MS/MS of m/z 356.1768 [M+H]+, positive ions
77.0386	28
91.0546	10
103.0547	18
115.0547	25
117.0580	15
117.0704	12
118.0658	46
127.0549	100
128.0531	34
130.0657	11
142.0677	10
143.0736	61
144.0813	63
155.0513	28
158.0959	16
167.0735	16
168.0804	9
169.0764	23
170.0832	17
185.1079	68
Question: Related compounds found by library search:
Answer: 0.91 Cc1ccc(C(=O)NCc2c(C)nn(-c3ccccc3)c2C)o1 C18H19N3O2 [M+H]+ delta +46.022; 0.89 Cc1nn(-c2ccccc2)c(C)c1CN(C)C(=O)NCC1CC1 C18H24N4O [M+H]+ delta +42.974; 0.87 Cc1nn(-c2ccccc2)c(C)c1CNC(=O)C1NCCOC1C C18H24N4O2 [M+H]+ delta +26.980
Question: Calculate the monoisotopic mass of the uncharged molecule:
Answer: 355.1685
Question: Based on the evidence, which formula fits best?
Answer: C23H21N3O
Question: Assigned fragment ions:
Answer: 185.1079 C12H13N2+; 170.0832 C11H10N2+; 169.0764 C11H9N2+; 155.0513 C11H7O+; 144.0813 C10H10N+; 143.0736 C10H9N+; 127.0549 C10H7+; 77.0386 C6H5+
Question: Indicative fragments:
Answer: 77.0386 = phenyl
Question: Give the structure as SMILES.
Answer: Cc1nn(-c2ccccc2)c(C)c1CNC(=O)c1cccc2ccccc12
Question: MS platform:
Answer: Bruker timsTOF Pro 2
Question: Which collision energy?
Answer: 60 eV
Question: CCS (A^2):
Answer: 192.0
